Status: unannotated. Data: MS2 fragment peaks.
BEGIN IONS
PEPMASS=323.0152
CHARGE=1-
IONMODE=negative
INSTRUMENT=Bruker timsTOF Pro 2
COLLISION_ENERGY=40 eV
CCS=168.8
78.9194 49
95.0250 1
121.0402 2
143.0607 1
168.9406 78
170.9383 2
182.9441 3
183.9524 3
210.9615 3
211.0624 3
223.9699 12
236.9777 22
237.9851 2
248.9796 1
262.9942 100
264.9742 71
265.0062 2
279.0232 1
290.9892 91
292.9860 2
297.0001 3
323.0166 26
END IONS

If [M-H]- is correct, the neutral compound is 323.0152 + 1.0073 = 324.0225 Da.
Elemental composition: C12H13BrN4O2, +0.9 ppm, RDBE 8.
With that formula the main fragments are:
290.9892 C11H8BrN4O-, loss of methanol (CH4O)
264.9742 C9H6BrN4O-, loss of C3H6O
262.9942 C10H8BrN4-, loss of C2H4O2
236.9777 C8H6BrN4-, loss of C4H6O2
211.0624 C11H7N4O-, loss of CH5BrO
78.9194 Br-, loss of C12H12N4O2; bromide
Hence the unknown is COC(=O)C1CCn2c(nnc2-c2cc(Br)c[nH]2)C1, corresponding to C12H13BrN4O2.
